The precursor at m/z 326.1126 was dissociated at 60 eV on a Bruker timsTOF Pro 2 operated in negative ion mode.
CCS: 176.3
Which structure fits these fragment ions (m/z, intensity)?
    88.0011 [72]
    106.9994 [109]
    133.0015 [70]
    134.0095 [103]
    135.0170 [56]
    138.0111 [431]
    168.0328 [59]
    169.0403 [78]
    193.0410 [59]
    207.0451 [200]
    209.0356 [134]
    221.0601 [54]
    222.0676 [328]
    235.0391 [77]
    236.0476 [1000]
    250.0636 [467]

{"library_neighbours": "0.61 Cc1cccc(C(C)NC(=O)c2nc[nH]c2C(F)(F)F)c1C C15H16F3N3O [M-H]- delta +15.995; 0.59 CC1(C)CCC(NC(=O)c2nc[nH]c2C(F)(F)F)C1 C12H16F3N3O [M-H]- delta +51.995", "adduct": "[M-H]-", "neutral_mass": "327.1195", "formula": "C15H16F3N3O2", "fragments": "222.0676 C13H8N3O-, 138.0111 C5HFN3O-, 134.0095 C4HF3N2-", "smiles": "COc1ccc(C)cc1C(C)NC(=O)c1nc[nH]c1C(F)(F)F"}
